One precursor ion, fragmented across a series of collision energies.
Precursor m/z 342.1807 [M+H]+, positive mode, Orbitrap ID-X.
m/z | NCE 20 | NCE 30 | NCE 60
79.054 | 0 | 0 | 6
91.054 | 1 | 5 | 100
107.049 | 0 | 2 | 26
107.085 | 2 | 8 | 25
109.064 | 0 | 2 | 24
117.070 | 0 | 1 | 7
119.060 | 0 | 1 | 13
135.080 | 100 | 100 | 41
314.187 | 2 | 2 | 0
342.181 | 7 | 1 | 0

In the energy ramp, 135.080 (C9H11O+) starts as the base peak and 91.054 (C7H7+) ends as it.
Q: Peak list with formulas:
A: 135.080 C9H11O+; 119.060 C7H7N2+; 109.064 C7H9O+; 107.085 C8H11+; 107.049 C7H7O+; 91.054 C7H7+
Q: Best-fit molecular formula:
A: C19H23N3O3
Q: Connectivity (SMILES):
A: CCOc1ccccc1CN1CCN(c2ccnc(OC)c2)C(=O)C1
